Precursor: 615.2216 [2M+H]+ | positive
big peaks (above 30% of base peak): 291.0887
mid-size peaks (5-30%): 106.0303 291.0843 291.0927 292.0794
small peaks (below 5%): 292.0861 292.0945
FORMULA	C16H13N5O2
FRAGMENTS	291.0887 C16H11N4O2+, 106.0303 C6H4NO+
SMILES	c1cnccc1C(=O)Nc1ccc(-n2ccc(C(N)=O)n2)cc1
INSTRUMENT	Bruker timsTOF Pro 2
COLLISION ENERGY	60 eV
